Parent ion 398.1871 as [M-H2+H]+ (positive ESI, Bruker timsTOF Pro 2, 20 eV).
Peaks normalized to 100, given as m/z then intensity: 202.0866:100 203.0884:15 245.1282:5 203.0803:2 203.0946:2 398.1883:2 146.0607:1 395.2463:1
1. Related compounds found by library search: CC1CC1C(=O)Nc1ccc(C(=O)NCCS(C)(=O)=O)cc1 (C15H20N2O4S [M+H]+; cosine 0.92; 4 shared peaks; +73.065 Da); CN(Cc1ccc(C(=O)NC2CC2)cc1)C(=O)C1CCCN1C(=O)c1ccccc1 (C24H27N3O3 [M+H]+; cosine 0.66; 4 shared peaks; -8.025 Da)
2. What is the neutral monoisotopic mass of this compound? 399.1947
3. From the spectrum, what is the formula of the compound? C25H25N3O2
4. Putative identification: 1-(5-{1-phenyl-1H,2H,3H,4H-pyrrolo[1,2-a]pyrazine-2-carbonyl}-2,3-dihydro-1H-indol-1-yl)propan-1-one
5. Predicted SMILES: CCC(=O)N1CCc2cc(C(=O)N3CCn4cccc4C3c3ccccc3)ccc21
